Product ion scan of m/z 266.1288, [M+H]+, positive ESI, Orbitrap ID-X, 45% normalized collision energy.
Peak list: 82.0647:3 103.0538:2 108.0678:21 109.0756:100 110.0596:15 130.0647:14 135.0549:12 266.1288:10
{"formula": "C16H15N3O", "smiles": "Cc1ccncc1NC(=O)C(C)c1cccc(C#N)c1"}
